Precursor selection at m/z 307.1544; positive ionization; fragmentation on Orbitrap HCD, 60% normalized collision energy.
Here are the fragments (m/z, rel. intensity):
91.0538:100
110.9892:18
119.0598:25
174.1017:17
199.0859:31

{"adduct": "[M+H]+", "formula": "C18H18N4O", "groups": "ketone, aniline nitrogen, benzene ring", "smiles": "CC(=O)c1nnc(-c2ccc(C)cc2)n1Nc1ccc(C)cc1"}
